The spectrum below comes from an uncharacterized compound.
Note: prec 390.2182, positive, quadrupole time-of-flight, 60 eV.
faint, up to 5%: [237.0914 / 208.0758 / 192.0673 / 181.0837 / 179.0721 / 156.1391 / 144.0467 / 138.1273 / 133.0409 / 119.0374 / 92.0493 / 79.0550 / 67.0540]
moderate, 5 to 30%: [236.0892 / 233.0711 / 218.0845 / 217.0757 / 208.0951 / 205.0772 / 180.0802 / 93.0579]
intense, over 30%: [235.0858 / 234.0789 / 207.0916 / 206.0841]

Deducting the [M+H]+ adduct from the precursor gives 390.2182 - 1.0073 = 389.2109 Da.
Of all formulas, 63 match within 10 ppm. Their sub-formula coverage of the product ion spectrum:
C24H27N3O2 +1.5 ppm, 94%
C16H31N5O4S +3.2 ppm, 77%
C11H32ClN9O2S +5.4 ppm, 82%
C17H24FN9O +5.5 ppm, 91%
Parsimony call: C24H27N3O2 (+1.5 ppm, RDBE 13) beats C17H24FN9O, which covers the fragments equally but needs more heteroatom kinds.
Subformula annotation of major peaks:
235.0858 C15H11N2O+, loss of C9H17NO
234.0789 C15H10N2O+, loss of C9H18NO
233.0711 C15H9N2O+, loss of C9H19NO
207.0916 C14H11N2+, loss of C10H17NO2
206.0841 C14H10N2+, loss of C10H18NO2
205.0772 C14H9N2+, loss of C10H19NO2
93.0579 C6H7N+, loss of C18H21N2O2
Conclusion: (7-{1-[(pyridin-4-yl)methyl]-1H-indole-2-carbonyl}-7-azaspiro[3.5]nonan-5-yl)methanol, C24H27N3O2, O=C(c1cc2ccccc2n1Cc1ccncc1)N1CCC2(CCC2)C(CO)C1.
